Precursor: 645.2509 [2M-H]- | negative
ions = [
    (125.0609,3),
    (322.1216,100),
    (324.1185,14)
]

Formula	C17H22ClNO3
Fragments	322.1216 C17H21ClNO3-; 125.0609 C7H9O2-
Groups	carboxylic acid; amide; benzene ring; aryl chloride
Smiles	CC(Cc1ccccc1Cl)C(=O)NC1CCC(C(=O)O)CC1
Instrument	Bruker timsTOF Pro 2
Collision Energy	40 eV
Ccs	257.9
